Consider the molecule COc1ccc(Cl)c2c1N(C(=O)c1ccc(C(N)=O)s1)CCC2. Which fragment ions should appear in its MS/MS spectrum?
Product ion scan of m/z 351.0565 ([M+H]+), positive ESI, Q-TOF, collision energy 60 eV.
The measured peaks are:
strong (>30%): 110.990 [C5H3OS+]
medium (5-30%): 82.997 [C4H3S+] 153.996 [C6H4NO2S+]
weak (<5%): 182.037 [C9H9ClNO+] 146.064
